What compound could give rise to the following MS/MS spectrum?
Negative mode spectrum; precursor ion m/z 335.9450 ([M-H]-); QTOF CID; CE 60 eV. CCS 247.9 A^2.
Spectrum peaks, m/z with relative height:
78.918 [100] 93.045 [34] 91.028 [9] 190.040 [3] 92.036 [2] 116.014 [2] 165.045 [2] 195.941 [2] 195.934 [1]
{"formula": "C12H8BrN3O2S", "smiles": "N#Cc1ccc(S(=O)(=O)Nc2cccnc2)cc1Br", "name": "3-bromo-4-cyano-N-(pyridin-3-yl)benzene-1-sulfonamide"}
